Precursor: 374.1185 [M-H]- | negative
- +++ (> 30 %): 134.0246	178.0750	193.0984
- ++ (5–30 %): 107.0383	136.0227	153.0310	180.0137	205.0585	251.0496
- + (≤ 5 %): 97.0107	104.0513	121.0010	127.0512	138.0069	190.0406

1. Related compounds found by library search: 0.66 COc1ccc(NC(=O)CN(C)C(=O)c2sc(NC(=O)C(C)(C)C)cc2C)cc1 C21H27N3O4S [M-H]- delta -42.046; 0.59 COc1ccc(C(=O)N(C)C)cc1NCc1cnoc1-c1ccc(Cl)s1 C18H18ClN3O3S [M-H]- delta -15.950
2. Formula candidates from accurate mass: C18H21N3O4S (+1.3 ppm), C14H27ClFNO5S (-6.6 ppm), C14H31ClNO2PS2 (+9.4 ppm); 101 CHNOPSFCl formulas within 10 ppm
3. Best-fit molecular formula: C18H21N3O4S
4. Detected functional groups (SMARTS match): amide; methoxy; benzene ring; thiophene
5. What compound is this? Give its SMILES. COc1ccc(NC(=O)CN(C)C(=O)CNC(=O)c2ccc(C)s2)cc1
6. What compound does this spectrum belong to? N-{[(4-methoxyphenyl)carbamoyl]methyl}-N-methyl-2-[(5-methylthiophen-2-yl)formamido]acetamide
7. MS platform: Bruker timsTOF Pro 2
8. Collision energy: 40 eV
9. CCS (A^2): 194.1
